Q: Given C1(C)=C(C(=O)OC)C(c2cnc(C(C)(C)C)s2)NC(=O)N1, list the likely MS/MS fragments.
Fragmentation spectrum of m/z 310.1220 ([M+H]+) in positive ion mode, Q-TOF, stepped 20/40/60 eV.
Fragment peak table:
86.006;27 [C3H4NS+]
112.022;8
126.038;4 [C6H8NS+]
127.045;16 [C6H9NS+]
137.035;9 [C6H5N2O2+]
142.069;100 [C7H12NS+]
169.061;11 [C7H9N2O3+]
310.122;34 [C14H20N3O3S+]
